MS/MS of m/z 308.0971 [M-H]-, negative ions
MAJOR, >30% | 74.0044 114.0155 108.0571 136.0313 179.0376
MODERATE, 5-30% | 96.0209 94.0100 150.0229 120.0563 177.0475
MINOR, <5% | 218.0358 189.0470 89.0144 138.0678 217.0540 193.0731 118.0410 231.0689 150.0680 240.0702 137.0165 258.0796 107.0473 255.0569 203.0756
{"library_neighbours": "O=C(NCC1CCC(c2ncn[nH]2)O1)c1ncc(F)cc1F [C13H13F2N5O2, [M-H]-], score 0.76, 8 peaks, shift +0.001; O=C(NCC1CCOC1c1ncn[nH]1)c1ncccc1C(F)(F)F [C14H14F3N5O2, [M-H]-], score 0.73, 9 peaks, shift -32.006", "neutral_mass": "309.1037", "candidate_formulas": "C15H17ClFN3O (-0.1 ppm), C13H13F2N5O2 (+2.1 ppm), C14H22Cl2FNO (-6.1 ppm), C9H19ClF3N3O3 (-7.5 ppm), C8H11F4N9 (-9.6 ppm); 41 CHNOPSFCl formulas within 10 ppm", "formula": "C13H13F2N5O2", "fragments": "189.0470 C10H6FN2O-, 120.0563 C6H6N3-, 114.0155 C5H2F2N-, 108.0571 C5H6N3-, 94.0100 C5HFN-", "rdbe": "9", "smiles": "O=C(NCC1CCOC1c1ncn[nH]1)c1ncc(F)cc1F", "instrument": "Bruker timsTOF Pro 2", "collision_energy": "40 eV", "ccs": "167.8"}
